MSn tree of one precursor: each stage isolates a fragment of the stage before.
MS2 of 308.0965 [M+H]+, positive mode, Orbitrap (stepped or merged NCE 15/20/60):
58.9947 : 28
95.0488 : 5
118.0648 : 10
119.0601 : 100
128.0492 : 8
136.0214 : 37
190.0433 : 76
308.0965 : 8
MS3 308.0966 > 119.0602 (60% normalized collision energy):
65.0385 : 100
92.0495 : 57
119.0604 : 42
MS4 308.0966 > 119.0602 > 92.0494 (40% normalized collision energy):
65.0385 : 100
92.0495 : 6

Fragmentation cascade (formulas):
C16H14N5S+ -(C9H7N3S)-> C7H7N2+ -(CHN)-> C6H6N+
formula: C16H13N5S
smiles: c1ccc(Nc2nnc(Cn3cnc4ccccc43)s2)cc1
